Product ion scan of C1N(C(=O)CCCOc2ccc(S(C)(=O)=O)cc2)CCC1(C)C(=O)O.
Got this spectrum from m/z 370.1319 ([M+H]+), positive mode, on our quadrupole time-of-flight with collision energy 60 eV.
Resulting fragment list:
Tall (above 30% of base peak)	84.0813 [C5H10N+]
Medium (5-30%)	82.0653 [C5H8N+]; 110.0610 [C6H8NO+]; 112.0764 [C6H10NO+]; 128.0709 [C6H10NO2+]; 130.0863 [C6H12NO2+]; 198.1129 [C10H16NO3+]
Short (below 5%)	67.0548 [C5H7+]; 68.0507 [C4H6N+]; 83.0496 [C5H7O+]; 85.0650 [C5H9O+]; 91.0546 [C7H7+]; 95.0492 [C6H7O+]; 119.0490 [C8H7O+]; 133.0648 [C9H9O+]; 134.0732 [C9H10O+]; 138.0552 [C7H8NO2+]
CCS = 179.4
